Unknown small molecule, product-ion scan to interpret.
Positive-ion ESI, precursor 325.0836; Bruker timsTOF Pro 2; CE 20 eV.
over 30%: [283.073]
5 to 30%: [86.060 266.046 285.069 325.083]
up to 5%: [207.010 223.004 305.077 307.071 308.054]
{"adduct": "[M+H]+", "neutral_mass": "324.0755", "neutral_losses": "C2H2O (ketene) to 283.073", "formula": "C12H15F3N2O3S", "rdbe": "5", "smiles": "CC(=O)NCCNS(=O)(=O)c1ccc(C)c(C(F)(F)F)c1"}
